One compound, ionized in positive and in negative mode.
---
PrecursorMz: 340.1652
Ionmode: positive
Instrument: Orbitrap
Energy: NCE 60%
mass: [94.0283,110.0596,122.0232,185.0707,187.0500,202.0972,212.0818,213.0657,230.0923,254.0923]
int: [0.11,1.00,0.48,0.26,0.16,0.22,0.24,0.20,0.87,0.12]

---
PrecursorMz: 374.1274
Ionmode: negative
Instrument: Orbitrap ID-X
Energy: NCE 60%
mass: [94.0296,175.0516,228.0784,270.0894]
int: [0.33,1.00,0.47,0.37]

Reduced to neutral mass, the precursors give 339.1579 from 340.1652 as [M+H]+, 339.1580 from 374.1274 as [M+Cl]-.
1. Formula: C19H21N3O3
2. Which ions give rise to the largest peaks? from the [M+H]+ precursor, 230.0923 C12H12N3O2+, 212.0818 C12H10N3O+, 202.0972 C11H12N3O+, 185.0707 C11H9N2O+, 122.0232 C6H4NO2+
3. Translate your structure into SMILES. CC(=O)Nc1cccc(NC(=O)c2ccnc(OC3CCCC3)c2)c1
